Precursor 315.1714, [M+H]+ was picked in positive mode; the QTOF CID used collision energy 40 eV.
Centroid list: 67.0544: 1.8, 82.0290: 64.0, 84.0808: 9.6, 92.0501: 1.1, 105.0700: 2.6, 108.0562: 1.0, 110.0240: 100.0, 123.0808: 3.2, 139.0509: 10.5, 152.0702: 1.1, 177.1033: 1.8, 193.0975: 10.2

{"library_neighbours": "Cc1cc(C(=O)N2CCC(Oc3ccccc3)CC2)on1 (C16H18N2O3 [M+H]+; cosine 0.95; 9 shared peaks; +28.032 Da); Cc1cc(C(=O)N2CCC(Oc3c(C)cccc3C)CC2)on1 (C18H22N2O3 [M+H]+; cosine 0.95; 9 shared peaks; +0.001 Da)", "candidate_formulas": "C11H28ClN4O2P (+0.9 ppm), C16H27O4P (-1.8 ppm), C8H23FN8O2S (-2.4 ppm), C18H22N2O3 (+3.4 ppm); 36 CHNOPSFCl formulas within 10 ppm", "formula": "C18H22N2O3", "fragments": "193.0975 C10H13N2O2+; 139.0509 C6H7N2O2+; 110.0240 C5H4NO2+; 84.0808 C5H10N+; 82.0290 C4H4NO+", "rdbe": "9", "smiles": "Cc1ccc(C)c(OC2CCN(C(=O)c3cc(C)no3)CC2)c1"}
